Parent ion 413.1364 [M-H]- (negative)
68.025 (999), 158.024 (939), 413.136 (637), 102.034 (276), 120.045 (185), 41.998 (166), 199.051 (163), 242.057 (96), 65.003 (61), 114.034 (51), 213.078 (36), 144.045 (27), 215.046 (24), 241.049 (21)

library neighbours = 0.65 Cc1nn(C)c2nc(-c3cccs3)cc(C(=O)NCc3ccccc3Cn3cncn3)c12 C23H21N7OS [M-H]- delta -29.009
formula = C22H18N6O3
fragments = 242.057 C12H8N3O3-; 213.078 C11H9N4O-; 199.051 C11H7N2O2-; 114.034 C8H4N-; 102.034 C7H4N-; 68.025 C2H2N3-; 65.003 C4HO-; 41.998 CNO-
diagnostic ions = 41.998 = cyanate
smiles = Cc1noc2nc(-c3ccco3)cc(C(=O)NCc3ccccc3Cn3cncn3)c12
instrument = Orbitrap ID-X
collision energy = stepped or merged NCE 20/30/60
